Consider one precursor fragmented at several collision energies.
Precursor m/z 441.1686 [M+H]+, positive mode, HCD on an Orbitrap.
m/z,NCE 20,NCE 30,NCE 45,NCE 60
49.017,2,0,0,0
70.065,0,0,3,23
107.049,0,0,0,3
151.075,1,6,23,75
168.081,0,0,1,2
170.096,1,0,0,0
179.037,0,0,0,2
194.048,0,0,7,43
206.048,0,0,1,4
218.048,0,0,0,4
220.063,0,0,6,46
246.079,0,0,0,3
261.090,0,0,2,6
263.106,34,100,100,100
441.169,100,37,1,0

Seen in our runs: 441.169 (C23H26ClN4O3+) tops the low-energy scan, 263.106 (C13H16ClN4+) tops the high-energy scan.
{"fragments": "263.106 C13H16ClN4+, 220.063 C11H11ClN3+, 194.048 C9H9ClN3+, 151.075 C9H11O2+, 70.065 C4H8N+", "formula": "C23H25ClN4O3", "smiles": "COc1ccc(CC(=O)N2CCN(c3nccn3-c3cccc(Cl)c3)CC2)cc1OC"}
